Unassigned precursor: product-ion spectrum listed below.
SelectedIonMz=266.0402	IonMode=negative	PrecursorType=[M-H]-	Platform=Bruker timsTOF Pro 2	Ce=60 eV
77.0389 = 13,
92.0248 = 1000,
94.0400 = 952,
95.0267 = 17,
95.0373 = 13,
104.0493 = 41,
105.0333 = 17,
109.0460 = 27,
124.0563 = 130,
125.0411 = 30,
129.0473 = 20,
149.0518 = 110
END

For [M-H]- the neutral molecule weighs 266.0402 + 1.0073 = 267.0475.
Formula: C11H10FN3O2S, -1.1 ppm, RDBE 8 (one of 34 candidates at 10 ppm).
Given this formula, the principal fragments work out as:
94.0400 C4H4N3-, loss of C7H5FO2S
92.0248 C4H2N3-, loss of C7H7FO2S
Fragment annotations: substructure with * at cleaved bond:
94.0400 *Nc1ncccn1
92.0248 *Nc1ncccn1
Conclusion: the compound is Cc1ccc(S(=O)(=O)Nc2ncccn2)cc1F, formula C11H10FN3O2S.
